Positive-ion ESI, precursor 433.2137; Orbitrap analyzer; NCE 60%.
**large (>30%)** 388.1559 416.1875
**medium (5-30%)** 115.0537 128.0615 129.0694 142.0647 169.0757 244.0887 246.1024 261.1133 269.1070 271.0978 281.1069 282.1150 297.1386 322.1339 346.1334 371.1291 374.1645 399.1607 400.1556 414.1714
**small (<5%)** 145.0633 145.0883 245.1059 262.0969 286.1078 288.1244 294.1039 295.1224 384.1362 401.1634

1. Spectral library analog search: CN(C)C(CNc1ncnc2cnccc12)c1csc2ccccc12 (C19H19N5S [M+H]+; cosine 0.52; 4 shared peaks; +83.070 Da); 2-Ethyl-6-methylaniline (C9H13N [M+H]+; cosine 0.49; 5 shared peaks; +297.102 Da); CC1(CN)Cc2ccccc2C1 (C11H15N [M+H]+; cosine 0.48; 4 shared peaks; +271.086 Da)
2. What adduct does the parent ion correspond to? [M+H]+
3. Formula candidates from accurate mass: C27H24N6 (+0.4 ppm), C16H29FN8O3S (-0.7 ppm), C17H37ClN2O6S (+0.8 ppm), C20H36ClF3O2S (-2.9 ppm), C21H26F2N6O2 (-4.9 ppm); 66 CHNOPSFCl formulas within 5 ppm
4. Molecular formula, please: C27H24N6
5. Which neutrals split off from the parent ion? H3N (ammonia) to 416.1875
6. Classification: Organoheterocyclic compounds > Pyridines and derivatives > Phenylpyridines
7. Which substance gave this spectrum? miransertib
8. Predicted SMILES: Nc1ncccc1-c1nc2ccc(-c3ccccc3)nc2n1-c1ccc(C2(N)CCC2)cc1
